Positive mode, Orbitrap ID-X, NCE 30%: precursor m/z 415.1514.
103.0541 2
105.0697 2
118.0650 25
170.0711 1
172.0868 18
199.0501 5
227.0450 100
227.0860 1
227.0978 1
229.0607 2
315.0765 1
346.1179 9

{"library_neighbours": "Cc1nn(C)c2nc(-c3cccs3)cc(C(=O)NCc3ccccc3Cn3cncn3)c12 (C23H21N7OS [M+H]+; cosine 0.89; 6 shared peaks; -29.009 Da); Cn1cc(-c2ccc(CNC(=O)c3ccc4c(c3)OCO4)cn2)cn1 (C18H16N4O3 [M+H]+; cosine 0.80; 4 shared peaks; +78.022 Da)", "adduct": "[M+H]+", "formula": "C22H18N6O3", "groups": "amide; benzene ring; pyridine; furan", "smiles": "C(c1ccccc1CNC(=O)c1cc(-c2ccco2)nc2onc(C)c12)n1cncn1"}
